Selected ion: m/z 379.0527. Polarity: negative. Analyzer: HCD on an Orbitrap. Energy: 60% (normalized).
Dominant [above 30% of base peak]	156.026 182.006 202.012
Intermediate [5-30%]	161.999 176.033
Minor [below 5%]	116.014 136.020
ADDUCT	[M-H]-
FRAGMENTS	182.006 C8H2F2NO2-; 176.033 C7H5F3NO-; 156.026 C7H4F2NO-
FORMULA	C15H10F6N2O3
GROUPS	phenol, urea, benzene ring, trifluoromethyl
SMILES	O=C(Nc1cc(C(F)(F)F)ccc1O)Nc1cc(C(F)(F)F)ccc1O
